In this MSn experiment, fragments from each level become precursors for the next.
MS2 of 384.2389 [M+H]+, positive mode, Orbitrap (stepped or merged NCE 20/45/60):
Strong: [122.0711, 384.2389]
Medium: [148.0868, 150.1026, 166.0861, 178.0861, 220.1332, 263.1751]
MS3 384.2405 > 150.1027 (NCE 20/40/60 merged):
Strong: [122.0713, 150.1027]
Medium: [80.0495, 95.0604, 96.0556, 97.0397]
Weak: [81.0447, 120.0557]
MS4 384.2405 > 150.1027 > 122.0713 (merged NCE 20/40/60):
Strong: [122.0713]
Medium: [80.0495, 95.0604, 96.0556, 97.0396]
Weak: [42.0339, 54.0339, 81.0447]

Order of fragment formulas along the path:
C21H30N5O2+ -(C13H18N2O2)-> C8H12N3+ -(C2H4)-> C6H8N3+
1. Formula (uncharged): C21H29N5O2
2. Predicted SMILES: O=C1C2C3CCC(C3)C2C(=O)N1CCCCN1CCN(c2ncccn2)CC1
3. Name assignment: Tandospirone
